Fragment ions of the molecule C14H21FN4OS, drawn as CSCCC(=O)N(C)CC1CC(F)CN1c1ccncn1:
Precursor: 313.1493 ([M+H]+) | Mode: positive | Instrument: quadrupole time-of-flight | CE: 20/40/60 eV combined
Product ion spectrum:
96.081 23 C6H10N+
160.087 48
180.094 40 C9H11FN3+
211.136 10 C10H16FN4+
265.147 23 C13H18FN4O+
293.144 8 C14H21N4OS+
313.150 100 C14H22FN4OS+
